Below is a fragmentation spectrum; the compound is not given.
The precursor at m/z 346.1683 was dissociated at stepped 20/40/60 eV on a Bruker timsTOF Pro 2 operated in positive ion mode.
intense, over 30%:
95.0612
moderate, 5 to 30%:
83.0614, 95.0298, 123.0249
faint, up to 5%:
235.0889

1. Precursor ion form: [M+H]+
2. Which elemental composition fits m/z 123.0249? C7H4FO+
3. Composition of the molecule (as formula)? C17H20FN5O2
4. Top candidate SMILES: C(=O)(c1cccc(F)c1)N1CCN(C(=O)NCc2cn[nH]c2C)CC1
5. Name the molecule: 4-(3-fluorobenzoyl)-N-[(3-methyl-1H-pyrazol-4-yl)methyl]piperazine-1-carboxamide
